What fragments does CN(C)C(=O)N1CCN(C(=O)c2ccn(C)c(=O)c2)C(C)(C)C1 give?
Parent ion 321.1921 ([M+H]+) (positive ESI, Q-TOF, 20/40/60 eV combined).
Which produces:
232.145:100 321.193:50 136.040:27 276.135:25 179.082:25 190.087:21 98.097:20 72.046:15 80.051:14 108.045:12 249.136:10 78.035:4
CCS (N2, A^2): 173.6
